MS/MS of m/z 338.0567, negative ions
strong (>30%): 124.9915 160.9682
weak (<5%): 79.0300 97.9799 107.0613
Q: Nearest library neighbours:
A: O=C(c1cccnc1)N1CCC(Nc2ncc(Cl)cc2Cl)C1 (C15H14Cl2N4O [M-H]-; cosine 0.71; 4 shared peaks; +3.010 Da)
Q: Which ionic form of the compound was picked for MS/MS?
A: [M-H]-
Q: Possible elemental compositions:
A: C9H14FN5O6S (-2.7 ppm), C14H14ClF4NO2 (-2.8 ppm), C14H15Cl2N5O (-4.1 ppm), C20H9F4N (-9.2 ppm); 101 CHNOPSFCl formulas within 10 ppm
Q: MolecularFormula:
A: C14H15Cl2N5O
Q: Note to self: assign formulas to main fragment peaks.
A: 160.9682 C5H3Cl2N2-, 124.9915 C5H2ClN2-, 107.0613 C6H7N2-
Q: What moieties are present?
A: amide, pyridine, pyrimidine, aryl chloride
Q: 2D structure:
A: CCc1ncncc1C(=O)NCCNc1ncc(Cl)cc1Cl
Q: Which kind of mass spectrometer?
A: Bruker timsTOF Pro 2
Q: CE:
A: 40 eV
Q: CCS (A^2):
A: 176.0
